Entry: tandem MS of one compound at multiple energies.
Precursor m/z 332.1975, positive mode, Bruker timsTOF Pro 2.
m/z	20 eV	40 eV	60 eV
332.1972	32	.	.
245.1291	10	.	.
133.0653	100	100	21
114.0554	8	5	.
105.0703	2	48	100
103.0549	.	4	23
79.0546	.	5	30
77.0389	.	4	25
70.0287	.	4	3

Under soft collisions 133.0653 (C9H9O+) leads; under hard collisions 105.0703 (C8H9+) leads.
{"adduct": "[M+H]+", "formula": "C18H25N3O3", "smiles": "O1CCN(C(=O)N2CCN(C(=O)c3cc(C)cc(C)c3)CC2)CC1"}
